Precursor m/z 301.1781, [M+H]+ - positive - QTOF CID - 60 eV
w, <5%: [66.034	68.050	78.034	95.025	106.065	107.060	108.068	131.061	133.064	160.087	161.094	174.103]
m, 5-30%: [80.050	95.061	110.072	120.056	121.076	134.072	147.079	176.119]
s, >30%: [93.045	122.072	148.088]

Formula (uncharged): C15H20N6O
Canonical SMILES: n1c(C(=O)NC)ccn1C1CCCN(c2nccc(C)n2)C1
